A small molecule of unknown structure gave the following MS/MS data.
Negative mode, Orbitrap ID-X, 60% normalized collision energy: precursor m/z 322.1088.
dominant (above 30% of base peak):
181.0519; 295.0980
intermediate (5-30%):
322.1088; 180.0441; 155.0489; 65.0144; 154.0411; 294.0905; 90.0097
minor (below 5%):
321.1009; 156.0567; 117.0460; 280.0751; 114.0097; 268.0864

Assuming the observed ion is [M-H]-, M is 322.1088 + 1.0073 = 323.1161 Da.
The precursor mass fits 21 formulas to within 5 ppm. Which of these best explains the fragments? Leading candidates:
C12H17N7O2S -1.1 ppm, 99%
C7H17F4N7OS +2.9 ppm, 89%
C20H13N5 -3.2 ppm, 99%
Tie-break: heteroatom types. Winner C20H13N5 (-3.2 ppm, RDBE 17); runner-up C12H17N7O2S needs more element kinds.
Here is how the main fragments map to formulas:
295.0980 C19H11N4-, loss of hydrogen cyanide (CHN)
294.0905 C19H10N4-, loss of CH2N
Bond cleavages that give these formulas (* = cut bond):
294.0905 *c1ccc(-c2c(C#N)c(*)n3c(nc4ccccc43)c2C#N)cc1
Confirmed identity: iFSP1, C20H13N5, Cc1ccc(-c2c(C#N)c(N)n3c(nc4ccccc43)c2C#N)cc1
